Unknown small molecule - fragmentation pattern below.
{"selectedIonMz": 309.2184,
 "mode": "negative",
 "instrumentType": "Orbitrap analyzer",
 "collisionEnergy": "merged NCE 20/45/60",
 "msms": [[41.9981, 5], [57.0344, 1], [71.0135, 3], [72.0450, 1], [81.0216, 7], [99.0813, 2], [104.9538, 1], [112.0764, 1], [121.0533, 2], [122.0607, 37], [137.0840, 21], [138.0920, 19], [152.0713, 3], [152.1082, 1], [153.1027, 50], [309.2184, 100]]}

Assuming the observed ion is [M-H]-, M is 309.2184 + 1.0073 = 310.2257 Da.
A 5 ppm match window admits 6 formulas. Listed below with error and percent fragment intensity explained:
C17H30N2O3 +0.1 ppm, 99%
C10H30N8OS -2.1 ppm, 9%
C12H31ClN6O +2.9 ppm, 6%
C11H31N6O2P +3.4 ppm, 29%
C14H31FN2O4 -3.6 ppm, 3%
Chosen: C17H30N2O3. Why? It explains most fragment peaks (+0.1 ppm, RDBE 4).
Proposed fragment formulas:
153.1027 C8H13N2O-, loss of C9H16O2
138.0920 C8H12NO-, loss of C9H17NO2
137.0840 C8H11NO-, loss of C9H18NO2
122.0607 C7H8NO-, loss of C10H21NO2
81.0216 C4H3NO-, loss of C13H26NO2
Each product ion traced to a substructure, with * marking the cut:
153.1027 *NNC1=CC(=O)CC(C)(C)C1
138.0920 *NC1=CC(=O)CC(C)(C)C1
137.0840 *NC1=CC(=O)CC(C)(C)C1
Everything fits CCCCCC(O)CCC(=O)NNC1=CC(=O)CC(C)(C)C1, a C17H30N2O3 molecule.
